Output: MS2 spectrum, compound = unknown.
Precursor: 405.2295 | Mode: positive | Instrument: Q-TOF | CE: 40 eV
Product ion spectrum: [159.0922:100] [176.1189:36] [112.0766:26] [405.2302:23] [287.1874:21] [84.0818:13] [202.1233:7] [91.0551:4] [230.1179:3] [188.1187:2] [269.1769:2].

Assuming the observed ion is [M+H]+, M is 405.2295 - 1.0073 = 404.2222 Da.
79 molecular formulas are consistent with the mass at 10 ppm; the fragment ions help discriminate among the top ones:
C21H29FN4O3 -0.4 ppm, 100%
C12H31F2N8O3P -0.6 ppm, 100%
C22H33N2O3P -1.6 ppm, 100%
C23H33ClN2O2 -2.1 ppm, 100%
C24H28N4O2 +2.5 ppm, 100%
Equal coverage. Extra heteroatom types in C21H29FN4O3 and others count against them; C24H28N4O2 stands (+2.5 ppm, RDBE 13).
Fragment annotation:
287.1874 C16H23N4O+, loss of C8H6O
202.1233 C13H16NO+, loss of C11H13N3O
176.1189 C10H14N3+, loss of C14H15NO2
159.0922 C10H11N2+, loss of C14H18N2O2
112.0766 C6H10NO+, loss of C18H19N3O
91.0551 C7H7+, loss of C17H22N4O2; benzyl/tropylium
84.0818 C5H10N+, loss of C19H19N3O2; tetrahydropyridinium (piperidine type)
Likely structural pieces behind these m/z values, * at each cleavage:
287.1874 *N1CCCC(C(=O)NCc2nc3ccccc3n2CC)C1
202.1233 *C1CCCN(C(=O)Cc2ccccc2)C1
176.1189 *NCc1nc2ccccc2n1CC
159.0922 *Cc1nc2ccccc2n1CC
This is N-[(1-ethyl-1H-1,3-benzodiazol-2-yl)methyl]-1-(2-phenylacetyl)piperidine-3-carboxamide (C24H28N4O2): CCn1c(CNC(=O)C2CCCN(C(=O)Cc3ccccc3)C2)nc2ccccc21
